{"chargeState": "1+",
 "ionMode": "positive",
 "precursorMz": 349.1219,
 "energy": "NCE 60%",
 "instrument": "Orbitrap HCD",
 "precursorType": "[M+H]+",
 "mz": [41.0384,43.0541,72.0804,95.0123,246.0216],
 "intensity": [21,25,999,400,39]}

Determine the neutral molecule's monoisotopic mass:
348.1144
Formula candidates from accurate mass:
C17H20N2O4S (+0.7 ppm), C25H16O2 (-1.2 ppm), C16H18FN4O2P (-1.5 ppm), C18H13FN6O (+3.3 ppm), C20H19F3S (-3.8 ppm); 49 CHNOPSFCl formulas within 5 ppm
Based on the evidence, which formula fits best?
C17H20N2O4S
Annotate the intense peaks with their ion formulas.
246.0216 C12H8NO3S+, 95.0123 C5H3O2+, 72.0804 C4H10N+
Structure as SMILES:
COC(=O)c1c(NC(=O)c2ccco2)sc2c1CCN(C(C)C)C2
